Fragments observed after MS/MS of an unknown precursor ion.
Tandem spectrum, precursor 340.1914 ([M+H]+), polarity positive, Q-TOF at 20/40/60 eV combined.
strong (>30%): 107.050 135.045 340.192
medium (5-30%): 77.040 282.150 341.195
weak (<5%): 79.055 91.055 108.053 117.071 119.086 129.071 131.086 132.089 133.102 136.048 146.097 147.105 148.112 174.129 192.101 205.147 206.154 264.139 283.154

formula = C21H25NO3
smiles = Cc1ccc(C)c(C2CN(Cc3ccc(C(=O)O)cc3)C(C)CO2)c1
